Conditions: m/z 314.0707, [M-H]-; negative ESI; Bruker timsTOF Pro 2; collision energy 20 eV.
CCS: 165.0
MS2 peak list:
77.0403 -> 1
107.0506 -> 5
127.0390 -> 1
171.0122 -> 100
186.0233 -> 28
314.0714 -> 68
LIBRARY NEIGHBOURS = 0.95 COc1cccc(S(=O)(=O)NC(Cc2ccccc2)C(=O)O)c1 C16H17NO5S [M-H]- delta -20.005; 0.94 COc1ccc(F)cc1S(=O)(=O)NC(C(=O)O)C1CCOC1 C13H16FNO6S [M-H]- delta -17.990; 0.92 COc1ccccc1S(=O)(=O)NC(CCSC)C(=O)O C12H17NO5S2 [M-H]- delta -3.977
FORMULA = C13H17NO6S
SMILES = c1cccc(S(=O)(=O)NC2(C(=O)O)CCOCC2)c1OC
